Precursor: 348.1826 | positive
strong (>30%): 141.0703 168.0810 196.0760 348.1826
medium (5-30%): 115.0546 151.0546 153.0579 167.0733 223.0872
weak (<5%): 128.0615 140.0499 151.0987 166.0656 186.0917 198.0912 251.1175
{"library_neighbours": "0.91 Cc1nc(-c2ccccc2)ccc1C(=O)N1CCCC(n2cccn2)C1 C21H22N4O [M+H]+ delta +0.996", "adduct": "[M+H]+", "formula": "C20H21N5O", "fragments": "223.0872 C14H11N2O+, 196.0760 C13H10NO+, 168.0810 C12H10N+, 167.0733 C12H9N+, 153.0579 C11H7N+, 151.0546 C12H7+", "smiles": "CCc1nnc2n1CCN(C(=O)c1ccc(-c3ccccc3)nc1C)C2", "instrument": "Bruker timsTOF Pro 2", "collision_energy": "stepped 20/40/60 eV", "ccs": "194.6"}
